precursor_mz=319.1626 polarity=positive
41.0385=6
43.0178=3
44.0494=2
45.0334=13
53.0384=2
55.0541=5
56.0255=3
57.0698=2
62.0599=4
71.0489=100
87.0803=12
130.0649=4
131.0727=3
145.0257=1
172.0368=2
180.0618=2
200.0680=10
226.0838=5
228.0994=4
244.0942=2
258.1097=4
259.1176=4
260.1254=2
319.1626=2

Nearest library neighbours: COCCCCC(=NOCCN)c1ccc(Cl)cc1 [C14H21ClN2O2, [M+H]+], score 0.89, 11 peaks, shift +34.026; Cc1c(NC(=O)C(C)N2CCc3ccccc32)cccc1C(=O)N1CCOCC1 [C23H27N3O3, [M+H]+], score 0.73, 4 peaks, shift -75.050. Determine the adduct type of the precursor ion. [M+H]+. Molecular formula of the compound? C15H21F3N2O2. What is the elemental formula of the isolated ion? C15H22F3N2O2+. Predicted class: Benzenoids > Benzene and substituted derivatives > Trifluoromethylbenzenes. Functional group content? methoxy; primary amine; benzene ring; trifluoromethyl. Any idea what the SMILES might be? COCCCCC(=NOCCN)c1ccc(C(F)(F)F)cc1. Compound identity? fluvoxamine. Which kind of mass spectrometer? Orbitrap ID-X, MSn scans merged into one pseudo-MS2. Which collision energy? NCE 15/20/30/40/60 merged.
